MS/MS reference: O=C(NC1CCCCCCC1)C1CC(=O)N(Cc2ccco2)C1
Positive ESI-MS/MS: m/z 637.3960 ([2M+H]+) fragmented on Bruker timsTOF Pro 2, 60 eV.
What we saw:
69.070 4
81.034 100
111.118 6
112.040 24
124.040 4
141.067 44
222.149 7
251.175 21
